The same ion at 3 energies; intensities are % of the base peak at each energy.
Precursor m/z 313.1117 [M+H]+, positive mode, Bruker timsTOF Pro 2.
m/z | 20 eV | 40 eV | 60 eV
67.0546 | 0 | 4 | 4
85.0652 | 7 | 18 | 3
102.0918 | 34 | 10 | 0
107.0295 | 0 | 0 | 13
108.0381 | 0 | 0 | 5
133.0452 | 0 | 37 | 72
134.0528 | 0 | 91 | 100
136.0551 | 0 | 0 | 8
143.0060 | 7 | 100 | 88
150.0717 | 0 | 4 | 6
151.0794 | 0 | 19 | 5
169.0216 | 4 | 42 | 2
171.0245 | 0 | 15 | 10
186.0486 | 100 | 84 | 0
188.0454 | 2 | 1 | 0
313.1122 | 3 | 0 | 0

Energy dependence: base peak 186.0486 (C9H10ClFN+) at low CE -> 134.0528 (C9H7F+) at high CE.
Fragments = 186.0486 C9H10ClFN+; 169.0216 C9H7ClF+; 151.0794 C9H10FN+; 143.0060 C7H5ClF+; 134.0528 C9H7F+; 133.0452 C9H6F+; 107.0295 C7H4F+; 102.0918 C5H12NO+
Formula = C15H18ClFN2O2
Smiles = O=C(NC1CCOCC1)NC1CC1c1ccc(Cl)c(F)c1
